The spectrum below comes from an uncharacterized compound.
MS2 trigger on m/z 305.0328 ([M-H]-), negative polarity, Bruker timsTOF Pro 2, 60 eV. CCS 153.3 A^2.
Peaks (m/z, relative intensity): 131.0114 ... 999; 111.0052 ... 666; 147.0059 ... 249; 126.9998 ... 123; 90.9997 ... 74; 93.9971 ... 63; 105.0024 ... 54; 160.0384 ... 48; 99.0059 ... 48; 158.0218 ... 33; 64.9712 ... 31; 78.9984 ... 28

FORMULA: C10H9F3N4O2S
SMILES: CN(Cc1nnc[nH]1)S(=O)(=O)c1cc(F)c(F)c(F)c1
